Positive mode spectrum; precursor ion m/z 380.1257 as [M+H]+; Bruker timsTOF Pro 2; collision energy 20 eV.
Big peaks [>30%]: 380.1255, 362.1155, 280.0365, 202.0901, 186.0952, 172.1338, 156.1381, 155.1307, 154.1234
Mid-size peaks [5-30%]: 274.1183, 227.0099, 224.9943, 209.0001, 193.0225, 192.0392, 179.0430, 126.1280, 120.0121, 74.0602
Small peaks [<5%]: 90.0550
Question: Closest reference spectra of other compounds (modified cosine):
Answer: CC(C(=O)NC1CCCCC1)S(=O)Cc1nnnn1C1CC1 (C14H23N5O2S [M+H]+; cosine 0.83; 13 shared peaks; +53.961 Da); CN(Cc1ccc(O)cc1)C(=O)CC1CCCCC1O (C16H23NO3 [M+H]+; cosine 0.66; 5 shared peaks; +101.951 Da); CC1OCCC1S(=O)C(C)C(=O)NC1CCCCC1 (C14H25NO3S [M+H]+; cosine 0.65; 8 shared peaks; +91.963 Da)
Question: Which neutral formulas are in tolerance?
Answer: C18H22NO6P (-0.1 ppm), C15H20F3N3O3S (+1.8 ppm), C11H23ClFN3O8 (+7.0 ppm); 125 CHNOPSFCl formulas within 10 ppm
Question: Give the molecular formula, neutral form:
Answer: C15H20F3N3O3S
Question: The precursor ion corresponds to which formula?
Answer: C15H21F3N3O3S+
Question: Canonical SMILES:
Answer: CC(C(=O)NC1CCCCC1)S(=O)Cc1nc(O)cc(C(F)(F)F)n1
